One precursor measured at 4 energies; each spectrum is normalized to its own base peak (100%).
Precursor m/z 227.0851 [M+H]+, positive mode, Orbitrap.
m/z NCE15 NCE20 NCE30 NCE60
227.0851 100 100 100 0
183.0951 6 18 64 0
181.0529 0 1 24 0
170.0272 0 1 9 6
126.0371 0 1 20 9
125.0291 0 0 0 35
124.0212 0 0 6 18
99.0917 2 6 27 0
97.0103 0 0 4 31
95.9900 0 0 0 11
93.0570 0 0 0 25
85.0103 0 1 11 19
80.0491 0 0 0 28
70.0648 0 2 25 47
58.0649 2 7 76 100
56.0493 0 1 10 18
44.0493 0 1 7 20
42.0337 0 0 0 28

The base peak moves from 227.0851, C10H15N2O2S+, at the lowest energy to 58.0649, C3H8N+, at the highest.
Fragments	183.0951 C9H15N2S+, 126.0371 C6H8NS+, 125.0291 C6H7NS+, 124.0212 C6H6NS+, 99.0917 C5H11N2+, 95.9900 C4H2NS+, 85.0103 C4H5S+, 80.0491 C5H6N+
Formula	C10H14N2O2S
Smiles	CN1CCN(c2ccc(C(=O)O)s2)CC1
